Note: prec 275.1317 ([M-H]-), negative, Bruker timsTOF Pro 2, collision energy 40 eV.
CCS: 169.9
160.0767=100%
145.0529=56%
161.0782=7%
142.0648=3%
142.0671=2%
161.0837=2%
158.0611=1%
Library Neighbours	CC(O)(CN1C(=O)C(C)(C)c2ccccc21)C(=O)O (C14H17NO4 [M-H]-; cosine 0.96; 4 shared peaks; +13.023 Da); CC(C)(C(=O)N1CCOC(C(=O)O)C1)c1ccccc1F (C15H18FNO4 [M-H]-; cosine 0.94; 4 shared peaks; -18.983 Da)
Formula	C14H17FN4O
Precursor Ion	C14H16FN4O-
Fragments	160.0767 C10H10NO-
Rdbe	8
Smiles	Cc1nc(CNC(=O)C(C)(C)c2ccccc2F)n[nH]1
